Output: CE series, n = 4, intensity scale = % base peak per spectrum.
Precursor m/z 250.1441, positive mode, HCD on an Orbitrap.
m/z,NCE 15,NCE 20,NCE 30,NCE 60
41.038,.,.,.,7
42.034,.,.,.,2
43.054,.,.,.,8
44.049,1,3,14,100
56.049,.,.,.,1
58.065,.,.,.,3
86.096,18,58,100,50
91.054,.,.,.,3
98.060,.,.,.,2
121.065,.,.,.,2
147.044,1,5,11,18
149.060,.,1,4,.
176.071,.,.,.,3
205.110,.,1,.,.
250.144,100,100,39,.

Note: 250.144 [C14H20NO3+] is the top peak at low CE, replaced by 44.049 [C2H6N+] once the energy is high.
ADDUCT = [M+H]+
FRAGMENTS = 147.044 C9H7O2+; 86.096 C5H12N+; 44.049 C2H6N+
FORMULA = C14H19NO3
SMILES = CCCN1CCOC2c3cc(O)ccc3OCC21
